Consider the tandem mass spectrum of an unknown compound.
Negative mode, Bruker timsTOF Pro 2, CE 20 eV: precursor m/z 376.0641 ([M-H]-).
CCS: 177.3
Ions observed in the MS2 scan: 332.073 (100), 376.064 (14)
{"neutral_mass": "377.0700", "fragments": "332.073 C14H19ClNO4S-", "neutral_losses": "CO2 (carbon dioxide) to 332.073", "formula": "C15H20ClNO6S", "rdbe": "6", "smiles": "C1CCCC(CC(=O)O)N1S(=O)(=O)c1cc(OC)c(OC)cc1Cl"}
